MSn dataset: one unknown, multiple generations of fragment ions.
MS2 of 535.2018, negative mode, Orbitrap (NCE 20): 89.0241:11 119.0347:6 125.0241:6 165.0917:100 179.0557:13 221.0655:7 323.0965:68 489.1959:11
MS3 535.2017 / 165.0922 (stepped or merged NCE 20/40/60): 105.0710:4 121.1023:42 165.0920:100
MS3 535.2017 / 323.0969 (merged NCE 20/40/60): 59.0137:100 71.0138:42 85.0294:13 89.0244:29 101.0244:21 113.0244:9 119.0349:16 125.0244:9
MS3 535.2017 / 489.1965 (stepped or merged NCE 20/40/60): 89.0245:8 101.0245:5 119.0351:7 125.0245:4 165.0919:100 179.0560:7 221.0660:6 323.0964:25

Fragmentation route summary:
C23H35O14-, minus C13H22O12 gives C10H13O2-
C23H35O14-, minus C11H16O4 gives C12H19O10-
C23H35O14-, minus CH2O2 gives C22H33O12-
1. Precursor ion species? [M+HCOO]-
2. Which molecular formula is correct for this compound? C22H34O12
3. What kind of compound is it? Organooxygen compounds / Carbohydrates and carbohydrate conjugates
4. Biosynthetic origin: Terpenoids; Monoterpenoids
5. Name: jasminoside R
6. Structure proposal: CC1=C(C(=O)OC2OC(COC3OC(CO)C(O)C(O)C3O)C(O)C(O)C2O)C(C)(C)CC=C1
